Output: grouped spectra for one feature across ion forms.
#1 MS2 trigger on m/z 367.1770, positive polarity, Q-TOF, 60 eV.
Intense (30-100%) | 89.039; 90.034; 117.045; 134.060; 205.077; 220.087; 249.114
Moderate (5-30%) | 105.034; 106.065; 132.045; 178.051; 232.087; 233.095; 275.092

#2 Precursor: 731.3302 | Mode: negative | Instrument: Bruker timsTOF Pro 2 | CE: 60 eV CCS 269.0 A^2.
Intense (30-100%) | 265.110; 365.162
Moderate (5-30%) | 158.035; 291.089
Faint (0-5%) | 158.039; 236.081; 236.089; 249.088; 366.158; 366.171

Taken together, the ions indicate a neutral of 366.1697 from 367.1770 as [M+H]+, 366.1687 from 731.3302 as [2M-H]-.
1. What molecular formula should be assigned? C20H22N4O3
2. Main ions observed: from the [M+H]+ precursor, 249.114 C15H13N4+; 220.087 C14H10N3+; 134.060 C8H8NO+; 90.034 C6H4N+; 89.039 C7H5+
3. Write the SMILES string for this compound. CC(C)(C)OC(=O)NCc1ccc(C(=O)Nc2cccc3cn[nH]c23)cc1
